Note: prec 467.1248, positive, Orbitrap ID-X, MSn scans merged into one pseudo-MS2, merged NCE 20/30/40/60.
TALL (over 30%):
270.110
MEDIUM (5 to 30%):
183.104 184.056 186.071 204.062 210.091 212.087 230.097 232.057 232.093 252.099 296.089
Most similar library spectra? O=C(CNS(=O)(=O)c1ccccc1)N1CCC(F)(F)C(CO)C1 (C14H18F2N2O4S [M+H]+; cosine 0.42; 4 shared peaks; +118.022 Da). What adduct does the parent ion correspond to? [M+H]+. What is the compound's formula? C22H21F3N2O4S. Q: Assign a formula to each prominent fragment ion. 296.089 C15H13F3NO2+; 270.110 C14H15F3NO+; 210.091 C14H12NO+. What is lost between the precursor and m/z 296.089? C7H9NO2S. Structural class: Anilides. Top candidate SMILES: Cc1c(C(=O)Nc2ccc(S(C)(=O)=O)cc2)cn(CCO)c1-c1ccccc1C(F)(F)F. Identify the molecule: Esaxerenone.
